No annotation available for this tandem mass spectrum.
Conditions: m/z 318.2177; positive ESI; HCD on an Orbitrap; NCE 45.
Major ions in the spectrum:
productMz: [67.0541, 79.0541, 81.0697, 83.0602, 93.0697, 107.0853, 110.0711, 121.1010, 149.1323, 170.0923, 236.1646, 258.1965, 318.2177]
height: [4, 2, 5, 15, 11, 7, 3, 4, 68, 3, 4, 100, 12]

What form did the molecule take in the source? [M+H]+
Assigned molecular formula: C18H27N3O2
Name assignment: M2 ion channel blocker
Predicted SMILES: COC(=O)C(CC1C=NC=N1)NCC12CC3CC(CC(C3)C1)C2
